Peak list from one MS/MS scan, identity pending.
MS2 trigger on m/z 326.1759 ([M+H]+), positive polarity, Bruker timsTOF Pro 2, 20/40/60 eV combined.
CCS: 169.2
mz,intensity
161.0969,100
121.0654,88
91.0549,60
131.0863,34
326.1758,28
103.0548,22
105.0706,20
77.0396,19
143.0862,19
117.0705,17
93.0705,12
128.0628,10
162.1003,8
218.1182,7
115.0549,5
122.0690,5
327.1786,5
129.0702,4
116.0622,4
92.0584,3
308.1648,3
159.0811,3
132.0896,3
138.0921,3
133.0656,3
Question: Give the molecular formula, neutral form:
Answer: C20H23NO3
Question: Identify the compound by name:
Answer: 5-(4-phenyloxane-4-carbonyl)-4H,5H,6H,7H,8H-furo[3,2-c]azepine
Question: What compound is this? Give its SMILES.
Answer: C1(C(=O)N2CCCc3occc3C2)(c2ccccc2)CCOCC1
